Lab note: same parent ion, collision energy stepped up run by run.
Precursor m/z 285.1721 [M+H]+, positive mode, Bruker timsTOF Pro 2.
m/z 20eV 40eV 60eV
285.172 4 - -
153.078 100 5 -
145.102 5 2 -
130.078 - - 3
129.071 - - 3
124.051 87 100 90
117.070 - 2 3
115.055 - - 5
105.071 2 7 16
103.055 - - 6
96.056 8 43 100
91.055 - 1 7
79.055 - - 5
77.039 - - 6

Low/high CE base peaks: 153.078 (C6H9N4O+) / 96.056 (C4H6N3+).
Fragments: 153.078 C6H9N4O+, 124.051 C5H6N3O+, 96.056 C4H6N3+
Formula: C16H20N4O
Smiles: Cc1n[nH]c(CC(=O)N2CC(C)(C)C2c2ccccc2)n1
Name: 1-(3,3-dimethyl-2-phenylazetidin-1-yl)-2-(3-methyl-1H-1,2,4-triazol-5-yl)ethan-1-one
